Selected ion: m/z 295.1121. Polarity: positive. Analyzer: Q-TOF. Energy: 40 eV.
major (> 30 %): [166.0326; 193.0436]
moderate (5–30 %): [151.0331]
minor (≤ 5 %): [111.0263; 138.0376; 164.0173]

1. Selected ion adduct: [M+H]+
2. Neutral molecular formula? C14H18N2O3S
3. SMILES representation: CCCCC(=O)OCc1nc2sc(C)c(C)c2c(=O)[nH]1
4. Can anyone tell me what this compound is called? {5,6-dimethyl-4-oxo-3H,4H-thieno[2,3-d]pyrimidin-2-yl}methyl pentanoate
